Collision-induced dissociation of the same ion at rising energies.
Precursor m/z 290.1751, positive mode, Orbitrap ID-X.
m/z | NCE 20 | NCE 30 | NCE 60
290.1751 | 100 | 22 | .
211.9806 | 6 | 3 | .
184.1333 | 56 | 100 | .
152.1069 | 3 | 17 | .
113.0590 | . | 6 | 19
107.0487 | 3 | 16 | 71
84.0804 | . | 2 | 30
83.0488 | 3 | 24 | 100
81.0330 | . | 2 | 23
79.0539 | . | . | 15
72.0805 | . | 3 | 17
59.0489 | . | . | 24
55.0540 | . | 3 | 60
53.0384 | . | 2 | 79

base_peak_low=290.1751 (C17H24NO3+); base_peak_high=83.0488 (C5H7O+)
ADDUCT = [M+H]+
FRAGMENTS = 184.1333 C10H18NO2+; 152.1069 C9H14NO+; 113.0590 C6H9O2+; 107.0487 C7H7O+; 84.0804 C5H10N+; 83.0488 C5H7O+; 81.0330 C5H5O+; 79.0539 C6H7+
FORMULA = C17H23NO3
SMILES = C(N1Cc2ccccc2OC(C)(C)C1)C1(C(=O)OC)CC1
